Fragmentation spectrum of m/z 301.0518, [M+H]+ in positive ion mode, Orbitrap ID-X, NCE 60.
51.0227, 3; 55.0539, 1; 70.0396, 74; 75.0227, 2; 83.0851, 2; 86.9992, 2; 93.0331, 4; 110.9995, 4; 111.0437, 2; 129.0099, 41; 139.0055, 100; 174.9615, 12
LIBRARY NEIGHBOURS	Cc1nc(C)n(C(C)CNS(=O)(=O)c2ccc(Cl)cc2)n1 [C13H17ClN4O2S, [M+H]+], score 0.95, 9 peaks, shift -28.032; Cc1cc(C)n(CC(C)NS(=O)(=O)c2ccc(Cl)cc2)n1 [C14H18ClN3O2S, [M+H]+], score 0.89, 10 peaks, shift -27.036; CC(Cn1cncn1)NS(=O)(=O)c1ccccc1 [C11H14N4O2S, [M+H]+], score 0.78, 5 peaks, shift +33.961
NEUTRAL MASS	300.0448
FORMULA	C11H13ClN4O2S
PRECURSOR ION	C11H14ClN4O2S+
GROUPS	sulfonamide; benzene ring; aryl chloride
NAME	4-Chloro-N-(2-[1,2,4]triazol-1-yl-propyl)-benzenesulfonamide
SMILES	CC(CNS(=O)(=O)c1ccc(Cl)cc1)n1cncn1
